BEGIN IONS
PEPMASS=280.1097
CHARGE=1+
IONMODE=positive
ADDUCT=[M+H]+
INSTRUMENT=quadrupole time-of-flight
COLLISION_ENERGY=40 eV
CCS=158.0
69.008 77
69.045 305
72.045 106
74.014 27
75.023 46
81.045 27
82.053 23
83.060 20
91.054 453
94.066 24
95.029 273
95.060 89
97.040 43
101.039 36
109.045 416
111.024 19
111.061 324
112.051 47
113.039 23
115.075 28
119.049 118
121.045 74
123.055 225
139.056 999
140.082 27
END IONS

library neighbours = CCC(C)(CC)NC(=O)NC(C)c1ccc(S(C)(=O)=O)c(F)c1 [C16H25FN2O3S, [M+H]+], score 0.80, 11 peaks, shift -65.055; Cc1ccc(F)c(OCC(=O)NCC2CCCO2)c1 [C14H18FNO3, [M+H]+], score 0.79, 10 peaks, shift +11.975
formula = C13H14FN3O3
fragments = 139.056 C8H8FO+; 111.061 C7H8F+; 109.045 C7H6F+; 91.054 C7H7+; 69.045 C3H5N2+
rdbe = 8
name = N-(4-ethyl-1,2,5-oxadiazol-3-yl)-2-(2-fluorophenoxy)propanamide
smiles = CCc1nonc1NC(=O)C(C)Oc1ccccc1F
